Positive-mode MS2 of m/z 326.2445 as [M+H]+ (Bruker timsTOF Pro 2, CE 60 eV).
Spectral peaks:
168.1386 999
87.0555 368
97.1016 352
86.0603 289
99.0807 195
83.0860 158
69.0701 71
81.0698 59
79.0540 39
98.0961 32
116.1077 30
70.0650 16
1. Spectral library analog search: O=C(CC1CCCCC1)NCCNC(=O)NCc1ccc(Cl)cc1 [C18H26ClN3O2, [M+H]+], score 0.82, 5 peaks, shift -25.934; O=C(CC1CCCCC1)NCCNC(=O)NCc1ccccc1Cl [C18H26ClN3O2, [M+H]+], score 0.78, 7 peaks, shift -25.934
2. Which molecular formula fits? C17H31N3O3
3. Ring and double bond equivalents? 4
4. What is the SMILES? C1(CC(=O)NCCNC(=O)NC(C)C2CCCO2)CCCCC1
